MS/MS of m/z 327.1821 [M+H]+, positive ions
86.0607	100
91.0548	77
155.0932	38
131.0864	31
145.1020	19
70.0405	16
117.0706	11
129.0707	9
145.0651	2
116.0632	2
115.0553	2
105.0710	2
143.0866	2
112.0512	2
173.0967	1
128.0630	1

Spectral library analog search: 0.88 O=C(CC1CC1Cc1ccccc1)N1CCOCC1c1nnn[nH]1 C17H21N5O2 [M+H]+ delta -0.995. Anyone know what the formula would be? C18H22N4O2. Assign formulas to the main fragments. 155.0932 C6H11N4O+, 145.1020 C11H13+, 131.0864 C10H11+, 91.0548 C7H7+, 86.0607 C4H8NO+. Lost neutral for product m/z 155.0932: C12H12O. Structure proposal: O=C(CC1CC1Cc1ccccc1)N1CCOCC1c1nc[nH]n1. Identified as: rac-2-[(1R,2R)-2-benzylcyclopropyl]-1-[3-(1H-1,2,4-triazol-3-yl)morpholin-4-yl]ethan-1-one. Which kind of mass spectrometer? Bruker timsTOF Pro 2. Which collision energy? 40 eV. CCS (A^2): 171.1.
